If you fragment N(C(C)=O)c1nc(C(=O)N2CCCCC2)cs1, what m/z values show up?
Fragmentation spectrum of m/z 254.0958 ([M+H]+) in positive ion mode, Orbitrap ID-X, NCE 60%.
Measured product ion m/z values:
43.0177 / 8 (C2H3O+)
44.9792 / 3
55.0288 / 2
71.9899 / 8
90.0005 / 3
99.0009 / 7 (C3H3N2S+)
126.9959 / 2 (C4H3N2OS+)
145.0064 / 100
